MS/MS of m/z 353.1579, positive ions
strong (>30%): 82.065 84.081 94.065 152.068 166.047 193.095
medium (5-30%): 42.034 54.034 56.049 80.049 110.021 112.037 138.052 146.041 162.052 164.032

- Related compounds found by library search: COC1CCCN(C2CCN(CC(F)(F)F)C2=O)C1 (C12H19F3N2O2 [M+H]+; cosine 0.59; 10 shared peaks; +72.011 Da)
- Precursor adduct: [M+H]+
- Formula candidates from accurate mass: C17H19F3N4O (-1.3 ppm), C10H16F4N10 (+3.0 ppm), C12H17FN10O2 (-3.9 ppm); 30 CHNOPSFCl formulas within 5 ppm
- Elemental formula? C17H19F3N4O
- Major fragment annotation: 193.095 C8H12F3N2+, 166.047 C6H7F3NO+, 164.032 C6H5F3NO+, 152.068 C6H9F3N+, 146.041 C6H6F2NO+, 94.065 C6H8N+, 84.081 C5H10N+, 82.065 C5H8N+
- Neutral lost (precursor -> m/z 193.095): C9H8N2O
- Inferred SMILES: Cc1nc2ccccc2n1C1CN(C2CCN(CC(F)(F)F)C2=O)C1
- MS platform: Orbitrap ID-X
- CE: 60% (normalized)
